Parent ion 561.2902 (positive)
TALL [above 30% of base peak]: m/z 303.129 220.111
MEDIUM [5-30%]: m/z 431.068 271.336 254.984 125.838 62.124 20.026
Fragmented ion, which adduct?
[2M+H]+
exact_mass_neutral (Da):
280.1423
Candidate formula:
C14H20N2O4
Identify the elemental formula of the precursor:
C28H41N4O8+
Determine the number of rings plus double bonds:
6
MS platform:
Bruker timsTOF Pro 2
Which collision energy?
60 eV
Collision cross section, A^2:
232.4
